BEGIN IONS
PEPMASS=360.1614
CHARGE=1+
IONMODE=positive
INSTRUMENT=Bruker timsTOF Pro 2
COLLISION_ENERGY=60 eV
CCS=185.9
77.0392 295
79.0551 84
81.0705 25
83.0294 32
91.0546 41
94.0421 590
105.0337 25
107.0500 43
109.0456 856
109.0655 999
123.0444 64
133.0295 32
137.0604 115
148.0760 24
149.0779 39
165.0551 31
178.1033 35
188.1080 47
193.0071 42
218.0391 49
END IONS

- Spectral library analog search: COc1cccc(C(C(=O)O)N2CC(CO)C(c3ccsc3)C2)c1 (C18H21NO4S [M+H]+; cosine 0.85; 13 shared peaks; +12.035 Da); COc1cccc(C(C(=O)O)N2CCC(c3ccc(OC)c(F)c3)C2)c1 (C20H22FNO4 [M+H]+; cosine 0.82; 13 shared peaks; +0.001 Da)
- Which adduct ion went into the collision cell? [M+H]+
- Empirical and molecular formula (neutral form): C20H22FNO4
- Write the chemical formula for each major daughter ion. 178.1033 C11H13FN+; 149.0779 C10H10F+; 123.0444 C7H7O2+; 109.0456 C7H6F+; 91.0546 C7H7+
- Characteristic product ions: 109.0456 = fluorobenzyl; 91.0546 = benzyl/tropylium
- Candidate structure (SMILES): COc1cccc(C(C(=O)O)N2CCC(O)(Cc3ccc(F)cc3)C2)c1
